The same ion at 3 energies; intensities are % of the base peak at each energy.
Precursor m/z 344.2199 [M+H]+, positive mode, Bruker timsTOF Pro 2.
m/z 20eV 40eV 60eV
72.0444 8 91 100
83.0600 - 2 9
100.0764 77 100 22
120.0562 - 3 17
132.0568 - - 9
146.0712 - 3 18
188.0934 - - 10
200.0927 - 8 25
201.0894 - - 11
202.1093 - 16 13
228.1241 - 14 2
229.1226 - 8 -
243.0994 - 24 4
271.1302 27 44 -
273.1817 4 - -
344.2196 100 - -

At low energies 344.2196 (C17H26N7O+) dominates the spectrum; 72.0444 (C3H6NO+) does so at high energies.
Fragmentation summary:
271.1302 C13H15N6O+, 243.0994 C11H11N6O+, 228.1241 C12H14N5+, 202.1093 C10H12N5+, 200.0927 C10H10N5+, 146.0712 C8H8N3+, 120.0562 C6H6N3+, 100.0764 C5H10NO+
Give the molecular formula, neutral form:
C17H25N7O
Suggested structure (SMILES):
CCN(CC)C(=O)N1CCN(c2ccc(-n3ccc(C)n3)nn2)CC1
